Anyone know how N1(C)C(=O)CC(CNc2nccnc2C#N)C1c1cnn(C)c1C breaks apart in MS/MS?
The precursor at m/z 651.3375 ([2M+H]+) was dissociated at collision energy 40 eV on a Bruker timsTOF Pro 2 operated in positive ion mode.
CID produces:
# m/e;Height;label
110.061;12;C6H8NO+
135.092;3;C8H11N2+
175.088;10;C10H11N2O+
194.130;75;C10H16N3O+
206.130;100;C11H16N3O+
207.123;3;C10H15N4O+
326.171;5;C16H20N7O+
Ion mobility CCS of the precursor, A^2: 256.8
